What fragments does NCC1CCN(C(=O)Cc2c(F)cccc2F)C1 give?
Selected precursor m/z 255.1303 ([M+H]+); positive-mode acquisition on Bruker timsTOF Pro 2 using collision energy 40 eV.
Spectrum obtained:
**large (30-100%)** 84.0808 / 127.0359
**medium (5-30%)** 101.1077
**small (0-5%)** 101.0203 / 107.0295
Collision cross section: 153.2
